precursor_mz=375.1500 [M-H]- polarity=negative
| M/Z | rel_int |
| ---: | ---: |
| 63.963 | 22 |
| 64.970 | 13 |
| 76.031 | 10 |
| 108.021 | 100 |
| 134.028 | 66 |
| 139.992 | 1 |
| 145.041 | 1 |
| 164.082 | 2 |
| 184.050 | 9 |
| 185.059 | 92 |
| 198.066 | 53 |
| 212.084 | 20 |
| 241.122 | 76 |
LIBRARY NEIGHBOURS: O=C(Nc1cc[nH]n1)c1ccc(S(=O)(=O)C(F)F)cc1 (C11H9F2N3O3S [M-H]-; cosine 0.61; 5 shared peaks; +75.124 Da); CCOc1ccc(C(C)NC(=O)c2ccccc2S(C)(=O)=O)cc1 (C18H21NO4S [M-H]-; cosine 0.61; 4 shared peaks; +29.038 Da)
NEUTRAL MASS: 376.1569
FORMULA: C18H24N4O3S
GROUPS: amide; sulfonamide; benzene ring; pyrrolidine; pyrazole
SMILES: CCC(C)n1nccc1NC(=O)c1cccc(S(=O)(=O)N2CCCC2)c1
NAME: N-[1-(butan-2-yl)-1H-pyrazol-5-yl]-3-(pyrrolidine-1-sulfonyl)benzamide
INSTRUMENT: Bruker timsTOF Pro 2
COLLISION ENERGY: 60 eV
CCS: 189.8
